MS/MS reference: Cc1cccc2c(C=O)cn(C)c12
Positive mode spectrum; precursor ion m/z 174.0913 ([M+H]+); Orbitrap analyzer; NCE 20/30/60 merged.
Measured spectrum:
146.096 100
131.073 67
174.091 56
130.066 38
105.070 23
144.081 12
145.089 6
79.054 6
103.054 4
95.049 2
